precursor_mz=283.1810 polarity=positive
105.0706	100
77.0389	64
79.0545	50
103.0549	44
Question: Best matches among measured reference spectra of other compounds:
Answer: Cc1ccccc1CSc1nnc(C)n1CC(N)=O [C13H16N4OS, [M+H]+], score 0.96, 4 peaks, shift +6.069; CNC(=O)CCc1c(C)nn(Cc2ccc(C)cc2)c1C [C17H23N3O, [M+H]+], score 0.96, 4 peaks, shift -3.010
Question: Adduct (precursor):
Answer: [M+H]+
Question: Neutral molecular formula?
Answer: C18H22N2O
Question: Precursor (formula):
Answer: C18H23N2O+
Question: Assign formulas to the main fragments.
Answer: 105.0706 C8H9+, 103.0549 C8H7+, 79.0545 C6H7+, 77.0389 C6H5+
Question: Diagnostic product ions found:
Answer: 77.0389 = phenyl
Question: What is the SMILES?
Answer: CC(c1ccccc1)N(C)C(=O)NCCc1ccccc1
Question: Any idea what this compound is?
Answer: 1-methyl-1-(1-phenylethyl)-3-(2-phenylethyl)urea
Question: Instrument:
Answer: Bruker timsTOF Pro 2
Question: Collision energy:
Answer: 60 eV
Question: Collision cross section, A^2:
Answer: 163.7
